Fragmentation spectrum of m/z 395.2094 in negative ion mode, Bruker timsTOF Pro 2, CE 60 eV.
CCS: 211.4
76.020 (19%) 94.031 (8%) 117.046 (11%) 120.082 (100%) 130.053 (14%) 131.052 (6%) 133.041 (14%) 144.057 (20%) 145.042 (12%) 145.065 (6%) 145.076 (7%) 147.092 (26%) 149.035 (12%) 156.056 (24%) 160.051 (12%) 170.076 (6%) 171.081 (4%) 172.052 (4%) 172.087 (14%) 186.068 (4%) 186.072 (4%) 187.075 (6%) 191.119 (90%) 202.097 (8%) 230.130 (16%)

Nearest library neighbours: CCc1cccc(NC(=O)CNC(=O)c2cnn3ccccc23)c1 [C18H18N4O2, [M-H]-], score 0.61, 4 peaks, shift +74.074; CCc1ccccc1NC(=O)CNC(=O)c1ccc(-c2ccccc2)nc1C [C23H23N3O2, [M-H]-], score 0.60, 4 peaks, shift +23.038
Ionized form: [M-H]-
What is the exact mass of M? 396.2161
Possible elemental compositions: C22H28N4O3 (+1.4 ppm), C17H29ClN8O (+3.5 ppm), C12H26F6N8 (-4.5 ppm), C19H29F5N2O (-8.4 ppm), C12H32N10OS2 (-8.9 ppm); 61 CHNOPSFCl formulas within 10 ppm
Elemental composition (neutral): C22H28N4O3
Product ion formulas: 191.119 C11H15N2O-, 156.056 C9H6N3-, 147.092 C9H11N2-, 144.057 C8H6N3-, 120.082 C8H10N-
Total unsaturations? 11
Substructures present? amide, benzene ring, pyridine, morpholine
Structure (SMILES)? CCc1ccccc1NC(=O)CNC(=O)c1ccc(N2CC(C)OC(C)C2)nc1
What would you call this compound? 2-{[6-(2,6-dimethylmorpholin-4-yl)pyridin-3-yl]formamido}-N-(2-ethylphenyl)acetamide
